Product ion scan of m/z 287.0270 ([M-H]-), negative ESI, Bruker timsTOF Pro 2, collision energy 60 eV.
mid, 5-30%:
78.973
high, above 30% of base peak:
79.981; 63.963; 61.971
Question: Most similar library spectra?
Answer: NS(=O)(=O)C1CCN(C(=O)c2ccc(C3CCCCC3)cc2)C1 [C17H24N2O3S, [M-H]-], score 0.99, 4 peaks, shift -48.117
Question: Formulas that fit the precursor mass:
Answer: C11H13ClN2O3S (+2.6 ppm), C9H6F6N2O2 (+3.2 ppm), C7H6F2N8OS (-3.7 ppm), C11H13ClF4S (-6.9 ppm), C13H14Cl2O3 (+7.9 ppm); 59 CHNOPSFCl formulas within 10 ppm
Question: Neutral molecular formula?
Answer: C11H13ClN2O3S
Question: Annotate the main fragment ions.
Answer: 79.981 H2NO2S-; 78.973 HNO2S-; 63.963 O2S-; 61.971 NOS-
Question: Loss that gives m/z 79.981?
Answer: C11H10ClNO
Question: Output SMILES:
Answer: NS(=O)(=O)C1CCN(C(=O)c2ccc(Cl)cc2)C1
